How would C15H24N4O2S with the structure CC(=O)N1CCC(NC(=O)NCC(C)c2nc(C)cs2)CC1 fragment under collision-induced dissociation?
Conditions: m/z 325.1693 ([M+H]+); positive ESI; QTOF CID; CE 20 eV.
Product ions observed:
183.060 100 C8H11N2OS+
157.080 11 C7H13N2S+
325.169 10 C15H25N4O2S+
143.119 9 C7H15N2O+
140.053 3 C7H10NS+
